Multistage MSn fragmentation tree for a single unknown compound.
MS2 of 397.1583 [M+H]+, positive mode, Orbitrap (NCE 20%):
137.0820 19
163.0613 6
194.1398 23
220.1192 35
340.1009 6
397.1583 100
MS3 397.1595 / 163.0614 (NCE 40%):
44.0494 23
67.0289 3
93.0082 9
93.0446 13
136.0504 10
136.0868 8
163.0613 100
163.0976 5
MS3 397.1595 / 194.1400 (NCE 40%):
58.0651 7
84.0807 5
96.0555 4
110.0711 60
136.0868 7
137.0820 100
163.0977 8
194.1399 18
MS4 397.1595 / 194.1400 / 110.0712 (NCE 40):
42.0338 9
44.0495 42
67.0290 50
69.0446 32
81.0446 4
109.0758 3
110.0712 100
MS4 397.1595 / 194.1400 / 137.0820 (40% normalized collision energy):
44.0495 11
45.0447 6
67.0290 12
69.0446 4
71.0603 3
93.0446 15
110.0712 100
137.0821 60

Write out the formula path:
C17H20F3N6O2+, minus C10H13F3N2O gives C7H7N4O+
C17H20F3N6O2+, minus C8H4F3NO2 gives C9H16N5+, minus C3H7N gives C6H9N4+
{"formula": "C17H19F3N6O2", "smiles": "CN1CCN(c2cc(NC(=O)Nc3ccc(OC(F)(F)F)cc3)ncn2)CC1"}
